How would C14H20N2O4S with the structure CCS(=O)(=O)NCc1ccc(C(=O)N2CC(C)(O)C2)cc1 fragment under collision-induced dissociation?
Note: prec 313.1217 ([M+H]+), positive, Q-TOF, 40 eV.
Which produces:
132.045 (100.0)(C8H6NO+) 104.050 (19.2)(C7H6N+) 226.054 (14.7)(C10H12NO3S+)
146.061 (8.1)(C9H8NO+) 118.042 (6.9)(C8H6O+) 119.073 (4.0)(C8H9N+)
105.034 (3.8)(C7H5O+) 77.040 (3.6)(C6H5+) 176.108 (2.9)(C11H14NO+)
118.066 (2.7)(C8H8N+)
CCS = 179.9
